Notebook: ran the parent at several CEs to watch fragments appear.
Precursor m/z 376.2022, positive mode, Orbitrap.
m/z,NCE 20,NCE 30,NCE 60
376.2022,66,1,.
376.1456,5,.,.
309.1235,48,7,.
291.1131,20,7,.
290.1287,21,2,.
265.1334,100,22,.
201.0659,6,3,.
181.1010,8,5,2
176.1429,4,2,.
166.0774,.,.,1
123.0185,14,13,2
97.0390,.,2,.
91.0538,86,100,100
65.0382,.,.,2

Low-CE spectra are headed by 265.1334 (C17H17N2O+); high-CE spectra are headed by 91.0538 (C7H7+).
Q: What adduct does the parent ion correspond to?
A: [M+H]+
Q: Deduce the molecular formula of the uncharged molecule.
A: C23H25N3O2
Q: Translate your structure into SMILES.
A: O=C(NC1CCCC1)c1cn(Cc2ccccc2)nc1OCc1ccccc1
